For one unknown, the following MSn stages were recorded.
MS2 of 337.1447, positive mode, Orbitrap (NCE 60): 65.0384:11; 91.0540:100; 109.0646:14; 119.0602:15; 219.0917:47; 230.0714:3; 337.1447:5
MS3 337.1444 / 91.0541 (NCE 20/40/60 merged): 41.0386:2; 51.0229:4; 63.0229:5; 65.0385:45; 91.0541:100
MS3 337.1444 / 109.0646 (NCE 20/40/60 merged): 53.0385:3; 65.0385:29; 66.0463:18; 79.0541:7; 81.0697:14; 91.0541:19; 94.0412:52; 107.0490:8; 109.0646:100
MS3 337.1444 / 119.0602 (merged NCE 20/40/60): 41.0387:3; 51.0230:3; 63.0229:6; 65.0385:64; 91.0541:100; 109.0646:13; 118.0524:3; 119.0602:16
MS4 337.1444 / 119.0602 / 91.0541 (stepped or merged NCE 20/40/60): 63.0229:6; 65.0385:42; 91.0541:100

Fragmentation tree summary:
C22H17N4+, minus C15H10N4 gives C7H7+
C22H17N4+, minus C15H10N2 gives C7H7N2+, minus N2 gives C7H7+
What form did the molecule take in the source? [M+H]+
Elemental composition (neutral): C22H16N4
Annotated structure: Cc1ccc(-c2nnc(-n3cnc4ccccc43)c3ccccc23)cc1
